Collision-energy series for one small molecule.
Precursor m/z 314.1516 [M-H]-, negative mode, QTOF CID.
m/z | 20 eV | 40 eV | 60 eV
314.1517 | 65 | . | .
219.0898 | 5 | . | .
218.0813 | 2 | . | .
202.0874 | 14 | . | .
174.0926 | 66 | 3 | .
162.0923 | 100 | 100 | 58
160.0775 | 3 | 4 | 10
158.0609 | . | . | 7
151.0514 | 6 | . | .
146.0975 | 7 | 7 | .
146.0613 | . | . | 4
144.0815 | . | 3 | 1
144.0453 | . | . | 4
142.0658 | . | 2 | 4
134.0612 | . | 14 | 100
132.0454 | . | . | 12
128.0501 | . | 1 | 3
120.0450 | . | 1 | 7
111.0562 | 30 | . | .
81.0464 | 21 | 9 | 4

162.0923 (C10H12NO-) rules the low-energy spectrum, and 134.0612 (C8H8NO-) rules the high-energy one.
1. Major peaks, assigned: 202.0874 C12H12NO2-, 174.0926 C11H12NO-, 162.0923 C10H12NO-, 134.0612 C8H8NO-, 132.0454 C8H6NO-, 111.0562 C5H7N2O-, 81.0464 C4H5N2-
2. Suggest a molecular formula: C17H21N3O3
3. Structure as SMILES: CC1CCN(C(=O)COCc2ccnn2C)c2c(O)cccc21
4. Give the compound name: 1-(8-hydroxy-4-methyl-1,2,3,4-tetrahydroquinolin-1-yl)-2-[(1-methyl-1H-pyrazol-5-yl)methoxy]ethan-1-one
